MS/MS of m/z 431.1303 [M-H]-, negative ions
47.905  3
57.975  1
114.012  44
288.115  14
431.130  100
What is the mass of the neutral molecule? 432.1380
Possible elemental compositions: C16H26Cl2N8S (-0.6 ppm), C19H21FN6O3S (-1.0 ppm), C17H21ClN10S (+3.7 ppm); 112 CHNOPSFCl formulas within 5 ppm
Suggest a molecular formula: C19H21FN6O3S
Write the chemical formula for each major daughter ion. 114.012 C3H4N3S-
Unsaturation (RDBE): 12
In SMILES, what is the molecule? Cc1nnc(NC(=O)CN2CCC3(CC2)NC(=O)N(Cc2ccc(F)cc2)C3=O)s1
MS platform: Orbitrap ID-X
Energy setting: NCE 20
